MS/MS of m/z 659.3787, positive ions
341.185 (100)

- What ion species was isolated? [2M+Na]+
- Formula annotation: C18H26N2O3
- Ion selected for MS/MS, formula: C36H52N4NaO6+
- Instrument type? Bruker timsTOF Pro 2
- Which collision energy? 40 eV
- CCS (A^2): 253.3
